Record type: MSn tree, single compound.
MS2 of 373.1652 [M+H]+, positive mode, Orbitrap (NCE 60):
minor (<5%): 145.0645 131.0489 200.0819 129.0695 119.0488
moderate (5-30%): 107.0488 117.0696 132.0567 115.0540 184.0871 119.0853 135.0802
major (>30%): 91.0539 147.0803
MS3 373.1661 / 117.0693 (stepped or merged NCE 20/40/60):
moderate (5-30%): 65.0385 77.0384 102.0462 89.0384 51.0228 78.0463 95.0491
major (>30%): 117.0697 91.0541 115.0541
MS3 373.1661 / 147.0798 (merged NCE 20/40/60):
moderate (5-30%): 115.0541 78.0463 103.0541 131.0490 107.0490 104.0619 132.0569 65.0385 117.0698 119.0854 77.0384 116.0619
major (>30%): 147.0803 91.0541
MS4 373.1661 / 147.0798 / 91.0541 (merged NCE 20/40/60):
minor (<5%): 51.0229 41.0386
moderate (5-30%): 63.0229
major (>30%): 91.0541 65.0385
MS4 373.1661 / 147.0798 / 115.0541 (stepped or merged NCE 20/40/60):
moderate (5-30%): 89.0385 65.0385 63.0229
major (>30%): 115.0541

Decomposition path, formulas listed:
C22H21N4O2+, minus C13H12N4O2 gives C9H9+
C22H21N4O2+, minus C12H10N4O gives C10H11O+, minus C3H4O gives C7H7+
C22H21N4O2+, minus C12H10N4O gives C10H11O+, minus CH4O gives C9H7+
- Determine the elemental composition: C22H20N4O2
- Output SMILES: COc1ccc(C2(c3nc(-c4cccc(-c5ccnn5C)c4)no3)CC2)cc1
